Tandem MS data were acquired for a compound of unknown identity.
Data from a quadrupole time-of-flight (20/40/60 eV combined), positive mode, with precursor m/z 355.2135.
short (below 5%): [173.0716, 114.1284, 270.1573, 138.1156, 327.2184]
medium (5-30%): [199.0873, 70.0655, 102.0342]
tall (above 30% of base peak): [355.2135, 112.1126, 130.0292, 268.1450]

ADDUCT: [M+H]+
FORMULA: C20H26N4O2
SMILES: CC(C)N1CCCC(N2CCN(C(=O)c3ccccc3C#N)CC2)C1=O
